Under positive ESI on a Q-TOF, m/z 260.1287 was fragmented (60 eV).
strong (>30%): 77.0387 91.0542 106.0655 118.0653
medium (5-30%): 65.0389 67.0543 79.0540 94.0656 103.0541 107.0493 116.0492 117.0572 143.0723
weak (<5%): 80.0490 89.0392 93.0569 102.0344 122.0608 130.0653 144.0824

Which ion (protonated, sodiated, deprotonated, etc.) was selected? [M+H]+
What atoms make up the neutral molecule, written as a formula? C15H17NO3
Best-matching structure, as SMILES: O=C(O)CCc1ccc(NC(=O)C2CC=CC2)cc1
